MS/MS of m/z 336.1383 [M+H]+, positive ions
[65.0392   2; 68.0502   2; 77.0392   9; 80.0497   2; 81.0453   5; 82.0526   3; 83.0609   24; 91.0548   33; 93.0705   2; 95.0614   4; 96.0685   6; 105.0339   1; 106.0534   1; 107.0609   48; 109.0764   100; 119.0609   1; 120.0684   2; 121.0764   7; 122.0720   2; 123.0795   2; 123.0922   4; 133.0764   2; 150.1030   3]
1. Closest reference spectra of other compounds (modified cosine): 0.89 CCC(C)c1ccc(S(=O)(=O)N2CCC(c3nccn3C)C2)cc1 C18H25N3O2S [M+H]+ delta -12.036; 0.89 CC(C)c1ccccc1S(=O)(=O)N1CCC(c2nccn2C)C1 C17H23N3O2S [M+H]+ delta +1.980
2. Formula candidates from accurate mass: C16H21N3O3S (+2.0 ppm), C11H16F3N7O2 (-2.2 ppm), C15H23ClFNO4 (+3.2 ppm), C13H25ClF3NOS (+3.8 ppm); 59 CHNOPSFCl formulas within 10 ppm
3. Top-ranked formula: C16H21N3O3S
4. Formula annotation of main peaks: 109.0764 C6H9N2+; 107.0609 C6H7N2+; 91.0548 C7H7+
5. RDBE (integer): 8
6. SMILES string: COc1ccc(C)cc1S(=O)(=O)N1CCC(c2nccn2C)C1
7. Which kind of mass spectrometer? Bruker timsTOF Pro 2
8. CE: 60 eV
9. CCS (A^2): 176.5
